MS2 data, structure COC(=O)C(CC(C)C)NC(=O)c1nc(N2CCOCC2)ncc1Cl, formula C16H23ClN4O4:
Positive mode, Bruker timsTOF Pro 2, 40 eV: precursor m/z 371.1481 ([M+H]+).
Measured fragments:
311.1278 (121, C14H20ClN4O2+), 293.1175 (111, C14H18ClN4O+), 283.1324 (33, C13H20ClN4O+), 255.0648 (21), 243.0651 (20), 241.0863 (25), 226.0396 (33), 200.0590 (21, C8H11ClN3O+), 198.0434 (999, C8H9ClN3O+), 154.0174 (50, C6H5ClN3+), 127.0067 (66)
CCS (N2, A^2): 190.7
